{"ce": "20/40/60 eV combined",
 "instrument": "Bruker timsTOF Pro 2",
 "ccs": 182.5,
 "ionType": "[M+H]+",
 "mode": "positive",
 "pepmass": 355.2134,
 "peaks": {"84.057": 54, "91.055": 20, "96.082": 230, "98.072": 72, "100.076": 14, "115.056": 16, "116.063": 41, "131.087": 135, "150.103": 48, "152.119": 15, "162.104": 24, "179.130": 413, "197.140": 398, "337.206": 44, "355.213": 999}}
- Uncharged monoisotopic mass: 354.2056
- Dominant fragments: 337.206 C20H25N4O+; 197.140 C9H17N4O+; 179.130 C9H15N4+; 150.103 C8H12N3+; 131.087 C10H11+; 98.072 C4H8N3+; 96.082 C6H10N+; 84.057 C3H6N3+
- Which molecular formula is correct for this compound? C20H26N4O2
- Identity: 2-(3-cyclopropylphenyl)-1-{3-hydroxy-3-[(4-methyl-4H-1,2,4-triazol-3-yl)methyl]piperidin-1-yl}ethan-1-one
- Canonical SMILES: Cn1cnnc1CC1(O)CCCN(C(=O)Cc2cccc(C3CC3)c2)C1
